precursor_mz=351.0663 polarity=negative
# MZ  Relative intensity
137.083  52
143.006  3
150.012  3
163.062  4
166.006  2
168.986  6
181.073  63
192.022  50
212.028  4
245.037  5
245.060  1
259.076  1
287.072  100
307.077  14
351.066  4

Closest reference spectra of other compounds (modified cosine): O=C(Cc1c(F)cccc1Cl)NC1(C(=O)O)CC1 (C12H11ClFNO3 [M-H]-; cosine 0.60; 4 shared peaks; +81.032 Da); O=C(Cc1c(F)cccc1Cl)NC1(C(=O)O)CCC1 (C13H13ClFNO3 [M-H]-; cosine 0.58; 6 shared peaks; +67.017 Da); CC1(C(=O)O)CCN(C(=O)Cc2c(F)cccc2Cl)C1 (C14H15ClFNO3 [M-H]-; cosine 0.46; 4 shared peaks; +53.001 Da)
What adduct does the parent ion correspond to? [M-H]-
Exact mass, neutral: 352.0738
Give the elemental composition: C15H14ClFN4O3
Which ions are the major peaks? 192.022 C10H7ClNO-; 181.073 C7H9N4O2-; 137.083 C6H9N4-
What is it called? 7-[2-(2-chloro-6-fluorophenyl)acetyl]-3-methyl-5H,6H,7H,8H-[1,2,4]triazolo[4,3-a]pyrazine-6-carboxylic acid
Give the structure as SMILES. Cc1nnc2n1CC(C(=O)O)N(C(=O)Cc1c(F)cccc1Cl)C2
MS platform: Bruker timsTOF Pro 2
Collision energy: 20 eV
Collision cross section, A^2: 180.6
